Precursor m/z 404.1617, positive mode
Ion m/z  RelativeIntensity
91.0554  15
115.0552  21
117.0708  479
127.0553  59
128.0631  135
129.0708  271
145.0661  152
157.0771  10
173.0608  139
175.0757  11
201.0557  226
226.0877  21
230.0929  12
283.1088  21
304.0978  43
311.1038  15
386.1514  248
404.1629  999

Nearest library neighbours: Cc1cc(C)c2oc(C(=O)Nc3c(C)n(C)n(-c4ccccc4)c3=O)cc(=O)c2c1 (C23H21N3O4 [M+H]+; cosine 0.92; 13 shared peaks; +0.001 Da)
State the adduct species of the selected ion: [M+H]+
So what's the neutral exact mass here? 403.1532
Anyone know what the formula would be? C23H21N3O4
Assign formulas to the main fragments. 386.1514 C23H20N3O3+, 201.0557 C12H9O3+, 145.0661 C10H9O+, 129.0708 C10H9+, 117.0708 C9H9+
Name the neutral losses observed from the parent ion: H2O (water) to 386.1514
Name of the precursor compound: N-(1,5-dimethyl-3-oxo-2-phenyl-2,3-dihydro-1H-pyrazol-4-yl)-7,8-dimethyl-4-oxo-4H-chromene-2-carboxamide
Proposed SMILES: Cc1ccc2c(=O)cc(C(=O)Nc3c(C)n(C)n(-c4ccccc4)c3=O)oc2c1C
Instrument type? Bruker timsTOF Pro 2
Which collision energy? 20/40/60 eV combined
CCS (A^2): 201.6
